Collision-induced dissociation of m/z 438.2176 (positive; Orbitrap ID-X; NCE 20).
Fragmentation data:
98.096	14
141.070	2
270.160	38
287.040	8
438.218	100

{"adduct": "[M+H]+", "neutral_mass": "437.2103", "precursor_ion": "C28H28N3O2+", "fragments": "270.160 C16H20N3O+; 98.096 C6H12N+", "formula": "C28H27N3O2", "rdbe": "17", "groups": "amide, benzene ring, piperidine", "name": "2-({1-[2-(naphthalen-1-yl)acetyl]piperidin-4-yl}methyl)-6-phenyl-2,3-dihydropyridazin-3-one", "smiles": "O=C(Cc1cccc2ccccc12)N1CCC(Cn2nc(-c3ccccc3)ccc2=O)CC1"}
